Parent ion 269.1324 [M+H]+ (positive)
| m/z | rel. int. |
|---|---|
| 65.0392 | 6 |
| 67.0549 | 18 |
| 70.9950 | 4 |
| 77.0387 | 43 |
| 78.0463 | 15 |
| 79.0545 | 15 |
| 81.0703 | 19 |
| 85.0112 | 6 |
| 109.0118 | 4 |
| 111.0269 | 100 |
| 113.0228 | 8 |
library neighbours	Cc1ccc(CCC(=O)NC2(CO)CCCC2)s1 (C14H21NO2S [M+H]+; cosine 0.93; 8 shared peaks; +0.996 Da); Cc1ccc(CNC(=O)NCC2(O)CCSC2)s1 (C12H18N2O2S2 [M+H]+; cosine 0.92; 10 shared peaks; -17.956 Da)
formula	C13H20N2O2S
groups	alcohol, urea, thiophene
smiles	CC(NC(=O)NC1(CO)CCCC1)c1cccs1
name	3-[1-(hydroxymethyl)cyclopentyl]-1-[1-(thiophen-2-yl)ethyl]urea
instrument	Bruker timsTOF Pro 2
collision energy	60 eV
ccs	157.5
